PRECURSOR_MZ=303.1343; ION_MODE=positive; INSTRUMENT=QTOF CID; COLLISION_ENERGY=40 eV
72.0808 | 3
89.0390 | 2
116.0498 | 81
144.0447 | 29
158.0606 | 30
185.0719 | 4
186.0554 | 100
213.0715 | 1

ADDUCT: [M+H]+
CANDIDATE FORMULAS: C16H18N2O4 (+1.2 ppm), C9H24ClN4O3P (-1.4 ppm), C17H14N6 (-3.2 ppm), C11H19ClN6O2 (+4.0 ppm), C9H23FN4O2S2 (+7.9 ppm); 41 CHNOPSFCl formulas within 10 ppm
FORMULA: C16H18N2O4
PRECURSOR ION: C16H19N2O4+
FRAGMENTS: 186.0554 C11H8NO2+; 185.0719 C11H9N2O+; 158.0606 C10H8NO+; 144.0447 C9H6NO+; 116.0498 C8H6N+
SMILES: CCC(C)(NC(=O)c1nc(-c2ccccc2)oc1C)C(=O)O
